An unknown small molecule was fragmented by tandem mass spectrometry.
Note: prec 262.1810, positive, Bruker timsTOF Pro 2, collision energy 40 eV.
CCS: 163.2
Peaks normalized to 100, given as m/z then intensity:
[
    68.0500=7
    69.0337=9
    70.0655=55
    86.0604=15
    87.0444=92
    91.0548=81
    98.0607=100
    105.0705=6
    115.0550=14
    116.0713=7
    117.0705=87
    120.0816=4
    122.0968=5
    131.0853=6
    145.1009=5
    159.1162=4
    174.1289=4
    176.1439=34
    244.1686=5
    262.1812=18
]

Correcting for [M+H]+, the parent compound comes out at 262.1810 - 1.0073 = 261.1737 Da.
6 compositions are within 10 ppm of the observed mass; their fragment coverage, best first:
C16H23NO2 +3.2 ppm, 100%
C13H24FNO3 -1.1 ppm, 53%
C13H27NO2S -9.7 ppm, 53%
Selected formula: C16H23NO2 (error +3.2 ppm, RDBE 6).
Proposed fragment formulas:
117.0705 C9H9+, loss of C7H15NO2
98.0607 C5H8NO+, loss of C11H16O
91.0548 C7H7+, loss of C9H17NO2; benzyl/tropylium
87.0444 C4H7O2+, loss of C12H17N
70.0655 C4H8N+, loss of C12H16O2
Answer: 4-(3-methyl-4-phenylpiperidin-1-yl)butanoic acid; C16H23NO2; O=C(O)CCCN1CCC(c2ccccc2)C(C)C1
Any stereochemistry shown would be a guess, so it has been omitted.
